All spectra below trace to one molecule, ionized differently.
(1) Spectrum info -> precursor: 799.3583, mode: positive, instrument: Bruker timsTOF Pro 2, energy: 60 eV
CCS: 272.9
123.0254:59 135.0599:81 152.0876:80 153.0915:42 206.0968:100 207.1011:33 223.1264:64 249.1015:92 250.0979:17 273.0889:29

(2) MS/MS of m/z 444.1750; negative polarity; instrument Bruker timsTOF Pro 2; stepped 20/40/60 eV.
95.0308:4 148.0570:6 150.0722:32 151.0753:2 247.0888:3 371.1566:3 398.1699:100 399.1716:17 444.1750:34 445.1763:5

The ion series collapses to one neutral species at 399.1755 from 799.3583 as [2M+H]+, 399.1768 from 444.1750 as [M+HCOO]-.
1. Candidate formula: C22H23F2N3O2
2. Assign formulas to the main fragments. from the [2M+H]+ precursor, 135.0599 C9H8F+
3. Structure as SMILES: C1C(NC(=O)NC2CCN(C(=O)c3ccccc3F)CC2)C1c1cccc(F)c1
